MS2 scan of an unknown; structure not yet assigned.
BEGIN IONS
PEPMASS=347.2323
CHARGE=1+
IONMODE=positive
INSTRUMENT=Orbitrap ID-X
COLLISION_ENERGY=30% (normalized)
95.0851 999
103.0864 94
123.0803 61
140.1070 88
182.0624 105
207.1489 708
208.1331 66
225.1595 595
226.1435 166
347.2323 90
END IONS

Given [M+H]+, one obtains M = 347.2323 - 1.0073 = 346.2250 Da.
At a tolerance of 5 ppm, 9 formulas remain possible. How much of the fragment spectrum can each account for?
C14H31N6O2P +1.2 ppm, 91%
C20H30N2O3 -1.8 ppm, 96%
C13H27FN8O2 +2.7 ppm, 91%
Going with C20H30N2O3 here - most fragments fit it, -1.8 ppm off, RDBE 7.
Explaining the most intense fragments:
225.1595 C12H21N2O2+, loss of C8H10O
208.1331 C12H18NO2+, loss of C8H13NO
207.1489 C12H19N2O+, loss of C8H12O2
140.1070 C8H14NO+, loss of C12H17NO2
123.0803 C8H11O+, loss of C12H20N2O2
103.0864 C4H11N2O+, loss of C16H20O2
95.0851 C7H11+, loss of C13H20N2O3
For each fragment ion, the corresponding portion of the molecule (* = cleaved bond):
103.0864 *NC1COCC1N*
With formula C20H30N2O3, the structure that explains the spectrum is O=C(NC1COCC1NC(=O)C1CCC=CCC1)C1CCC=CCC1.
